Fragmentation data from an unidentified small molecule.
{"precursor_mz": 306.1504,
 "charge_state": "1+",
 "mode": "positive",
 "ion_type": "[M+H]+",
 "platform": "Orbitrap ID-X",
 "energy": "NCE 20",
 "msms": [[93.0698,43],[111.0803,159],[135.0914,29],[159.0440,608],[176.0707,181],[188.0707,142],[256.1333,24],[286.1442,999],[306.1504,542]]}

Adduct [M+H]+ -> M = 306.1504 - 1.0073 = 305.1431 Da
Against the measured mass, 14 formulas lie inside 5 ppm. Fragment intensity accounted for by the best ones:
C17H20FNO3 +1.3 ppm, 99%
C7H18F3N7O3 +2.6 ppm, 91%
C12H21ClFN5O +4.1 ppm, 100%
Fragment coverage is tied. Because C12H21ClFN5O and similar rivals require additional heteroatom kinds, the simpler C17H20FNO3 is chosen (+1.3 ppm; RDBE 8).
Assigned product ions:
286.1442 C17H20NO3+, loss of hydrogen fluoride (FH)
188.0707 C11H10NO2+, loss of C6H11FO
176.0707 C10H10NO2+, loss of C7H11FO
159.0440 C10H7O2+, loss of C7H14FNO
111.0803 C7H11O+, loss of C10H10FNO2
93.0698 C7H9+, loss of C10H12FNO3
For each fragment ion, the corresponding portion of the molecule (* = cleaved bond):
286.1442 *CC1(CNC(=O)c2cc3c(C)cccc3o2)CCOCC1
188.0707 *CNC(=O)c1cc2c(C)cccc2o1
176.0707 *NC(=O)c1cc2c(C)cccc2o1
159.0440 *C(=O)c1cc2c(C)cccc2o1
The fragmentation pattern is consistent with Cc1cccc2oc(C(=O)NCC3(CF)CCOCC3)cc12, formula C17H20FNO3.
